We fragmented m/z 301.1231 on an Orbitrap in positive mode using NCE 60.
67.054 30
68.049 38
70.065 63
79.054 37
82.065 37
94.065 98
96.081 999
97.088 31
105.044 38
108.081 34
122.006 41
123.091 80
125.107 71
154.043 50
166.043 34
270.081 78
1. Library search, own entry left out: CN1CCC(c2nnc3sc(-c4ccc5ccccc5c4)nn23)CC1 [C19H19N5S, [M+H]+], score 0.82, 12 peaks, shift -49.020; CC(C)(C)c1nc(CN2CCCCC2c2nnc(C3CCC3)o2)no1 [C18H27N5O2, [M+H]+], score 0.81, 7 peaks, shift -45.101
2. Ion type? [M+H]+
3. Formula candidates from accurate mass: C14H16N6S (+0.4 ppm), C9H19F2N4O3P (-1.5 ppm), C11H17FN6OS (-3.4 ppm); 23 CHNOPSFCl formulas within 5 ppm
4. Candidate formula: C14H16N6S
5. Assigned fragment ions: 270.081 C13H12N5S+, 96.081 C6H10N+, 70.065 C4H8N+
6. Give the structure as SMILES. c12nnc(C3CCN(C)CC3)n1nc(-c1ccncc1)s2
